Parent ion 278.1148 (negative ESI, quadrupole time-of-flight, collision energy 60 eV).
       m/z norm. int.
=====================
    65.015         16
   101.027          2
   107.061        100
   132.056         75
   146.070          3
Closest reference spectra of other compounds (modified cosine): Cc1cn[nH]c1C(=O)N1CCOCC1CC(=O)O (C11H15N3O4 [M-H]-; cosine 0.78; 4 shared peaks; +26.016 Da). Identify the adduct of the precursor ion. [M-H]-. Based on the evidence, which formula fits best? C13H17N3O4. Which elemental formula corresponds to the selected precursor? C13H16N3O4-. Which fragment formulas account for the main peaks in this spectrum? 132.056 C7H6N3-, 107.061 C6H7N2-, 65.015 C3HN2-. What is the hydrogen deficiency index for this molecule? 7. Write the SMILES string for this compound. c1(C2CC2)cc(C(=O)N2CCOCC2CC(=O)O)n[nH]1. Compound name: 2-[4-(5-cyclopropyl-1H-pyrazole-3-carbonyl)morpholin-3-yl]acetic acid.
